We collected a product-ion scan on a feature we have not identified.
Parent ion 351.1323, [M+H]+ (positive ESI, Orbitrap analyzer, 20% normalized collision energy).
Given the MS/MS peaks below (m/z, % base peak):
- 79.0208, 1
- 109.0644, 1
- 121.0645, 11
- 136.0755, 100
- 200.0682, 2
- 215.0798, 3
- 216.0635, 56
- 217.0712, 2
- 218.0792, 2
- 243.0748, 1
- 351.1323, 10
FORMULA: C18H17F3N2O2
SMILES: COc1cccc(C=NN(C(=O)C(F)(F)F)c2ccc(C)cc2C)c1
